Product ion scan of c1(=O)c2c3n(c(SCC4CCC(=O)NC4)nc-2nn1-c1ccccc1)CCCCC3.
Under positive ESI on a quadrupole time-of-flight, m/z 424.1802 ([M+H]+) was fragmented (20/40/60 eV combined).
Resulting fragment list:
INTENSE (30-100%) | 313.112 [C16H17N4OS+] 424.180 [C22H26N5O2S+]
FAINT (0-5%) | 112.076 [C6H10NO+] 257.049 [C12H9N4OS+] 258.057 259.064 [C12H11N4OS+] 271.065 [C13H11N4OS+] 312.104 315.110
Collision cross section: 199.7
